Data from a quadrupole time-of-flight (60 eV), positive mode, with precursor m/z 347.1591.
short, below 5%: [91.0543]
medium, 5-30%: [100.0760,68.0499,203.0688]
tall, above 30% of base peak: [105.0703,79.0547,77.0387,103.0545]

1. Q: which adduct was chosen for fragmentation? [M+H]+
2. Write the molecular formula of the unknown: C16H21F3N2O3
3. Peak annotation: 203.0688 C10H10F3O+; 105.0703 C8H9+; 103.0545 C8H7+; 100.0760 C5H10NO+; 79.0547 C6H7+; 77.0387 C6H5+; 68.0499 C4H6N+
4. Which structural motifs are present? amide; methoxy; secondary amine; benzene ring; pyrrolidine; trifluoromethyl
5. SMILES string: COC1CNC(C(=O)NCc2ccc(C)cc2OCC(F)(F)F)C1
